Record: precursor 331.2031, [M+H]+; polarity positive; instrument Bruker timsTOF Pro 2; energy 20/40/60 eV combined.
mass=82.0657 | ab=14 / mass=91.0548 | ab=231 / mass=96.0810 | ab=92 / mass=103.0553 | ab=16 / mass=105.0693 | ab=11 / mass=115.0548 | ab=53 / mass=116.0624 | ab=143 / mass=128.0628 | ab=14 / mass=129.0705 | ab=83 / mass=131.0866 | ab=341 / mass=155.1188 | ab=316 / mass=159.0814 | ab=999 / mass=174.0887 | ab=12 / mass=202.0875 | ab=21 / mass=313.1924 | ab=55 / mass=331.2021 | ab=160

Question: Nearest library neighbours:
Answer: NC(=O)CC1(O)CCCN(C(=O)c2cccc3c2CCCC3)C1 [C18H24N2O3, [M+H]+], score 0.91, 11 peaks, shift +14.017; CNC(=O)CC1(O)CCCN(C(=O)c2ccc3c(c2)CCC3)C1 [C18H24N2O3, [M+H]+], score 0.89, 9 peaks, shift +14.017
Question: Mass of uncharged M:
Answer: 330.1943
Question: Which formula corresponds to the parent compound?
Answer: C19H26N2O3
Question: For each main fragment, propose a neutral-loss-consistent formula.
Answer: 313.1924 C19H25N2O2+; 159.0814 C11H11O+; 155.1188 C8H15N2O+; 131.0866 C10H11+; 129.0705 C10H9+; 116.0624 C9H8+; 96.0810 C6H10N+; 91.0548 C7H7+
Question: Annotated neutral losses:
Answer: H2O (water) to 313.1924
Question: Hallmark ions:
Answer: 91.0548 = benzyl/tropylium
Question: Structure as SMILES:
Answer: CNC(=O)CC1(O)CCCN(C(=O)c2ccc(C)c3c2CCC3)C1
